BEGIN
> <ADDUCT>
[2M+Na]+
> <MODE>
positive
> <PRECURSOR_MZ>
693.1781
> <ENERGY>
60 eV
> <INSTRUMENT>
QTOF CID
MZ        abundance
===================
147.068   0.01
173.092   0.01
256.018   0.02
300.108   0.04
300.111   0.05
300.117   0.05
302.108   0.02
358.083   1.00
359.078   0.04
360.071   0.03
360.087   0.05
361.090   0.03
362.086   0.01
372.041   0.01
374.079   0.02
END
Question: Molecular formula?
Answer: C15H17N3O4S
Question: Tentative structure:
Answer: CS(=O)(=O)N1CCOC(c2nnc(C=Cc3ccccc3)o2)C1
